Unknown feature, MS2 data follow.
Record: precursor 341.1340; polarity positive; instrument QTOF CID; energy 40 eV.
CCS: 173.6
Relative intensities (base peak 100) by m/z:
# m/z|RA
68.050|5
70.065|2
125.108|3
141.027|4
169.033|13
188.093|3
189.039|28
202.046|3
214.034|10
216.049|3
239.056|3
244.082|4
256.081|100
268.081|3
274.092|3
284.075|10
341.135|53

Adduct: [M+H]+
Neutral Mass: 340.1259
Formula: C14H15F3N6O
Rdbe: 9
Smiles: O=C(NC1CC1)C1CCCN1c1ccc2nnc(C(F)(F)F)n2n1
Name: N-cyclopropyl-1-[3-(trifluoromethyl)-[1,2,4]triazolo[4,3-b]pyridazin-6-yl]pyrrolidine-2-carboxamide
